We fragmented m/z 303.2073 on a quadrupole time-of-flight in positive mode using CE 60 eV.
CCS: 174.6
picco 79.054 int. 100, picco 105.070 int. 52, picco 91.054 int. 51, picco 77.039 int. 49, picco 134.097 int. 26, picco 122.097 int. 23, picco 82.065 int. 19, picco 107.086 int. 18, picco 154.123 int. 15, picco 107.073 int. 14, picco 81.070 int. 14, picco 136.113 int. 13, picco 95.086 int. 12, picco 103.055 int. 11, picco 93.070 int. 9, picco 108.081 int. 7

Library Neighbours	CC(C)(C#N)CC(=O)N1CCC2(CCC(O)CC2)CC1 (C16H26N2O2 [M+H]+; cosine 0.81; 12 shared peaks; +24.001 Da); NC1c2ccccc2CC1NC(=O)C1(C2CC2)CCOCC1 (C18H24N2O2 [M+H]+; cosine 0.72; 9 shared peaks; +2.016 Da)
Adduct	[M+H]+
Formula	C18H26N2O2
Smiles	Cc1ccc(NC(=O)CN2CC3CCC2(CO)CC3)c(C)c1
